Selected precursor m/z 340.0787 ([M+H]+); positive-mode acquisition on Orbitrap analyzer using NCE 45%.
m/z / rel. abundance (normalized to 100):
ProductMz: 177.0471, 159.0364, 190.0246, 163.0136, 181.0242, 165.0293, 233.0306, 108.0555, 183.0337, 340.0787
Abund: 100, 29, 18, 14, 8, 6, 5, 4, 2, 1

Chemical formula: C12H11F2N7OS
Which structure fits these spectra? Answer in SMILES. Cn1cc(-c2nsc(NC(=O)c3ccn(CC(F)F)n3)n2)cn1
